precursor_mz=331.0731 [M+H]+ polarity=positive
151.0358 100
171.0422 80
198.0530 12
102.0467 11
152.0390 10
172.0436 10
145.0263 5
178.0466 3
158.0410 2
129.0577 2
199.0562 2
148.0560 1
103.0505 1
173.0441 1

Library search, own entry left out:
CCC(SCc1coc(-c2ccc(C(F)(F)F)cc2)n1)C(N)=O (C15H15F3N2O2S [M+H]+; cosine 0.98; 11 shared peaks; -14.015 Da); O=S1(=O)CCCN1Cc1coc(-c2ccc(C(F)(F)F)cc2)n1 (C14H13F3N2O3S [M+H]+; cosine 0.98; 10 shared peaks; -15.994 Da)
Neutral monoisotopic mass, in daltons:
330.0650
Formula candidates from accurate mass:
C9H16F5O5P (+0.8 ppm), C14H13F3N2O2S (+2.5 ppm), C11H17F2O7P (-6.6 ppm), C10H17Cl2F5N2 (-9.3 ppm), C13H19N2O2PS2 (+9.9 ppm); 101 CHNOPSFCl formulas within 10 ppm
Proposed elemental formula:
C14H13F3N2O2S
Give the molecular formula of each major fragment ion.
198.0530 C10H7F3N+; 178.0466 C10H6F2N+; 145.0263 C7H4F3+
Moieties:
amide, thioether, benzene ring, trifluoromethyl
Identified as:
2-[({2-[4-(trifluoromethyl)phenyl]-1,3-oxazol-4-yl}methyl)sulfanyl]propanamide
Annotation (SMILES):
CC(SCc1coc(-c2ccc(C(F)(F)F)cc2)n1)C(N)=O
Instrument:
Bruker timsTOF Pro 2
Which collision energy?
60 eV
CCS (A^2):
170.6
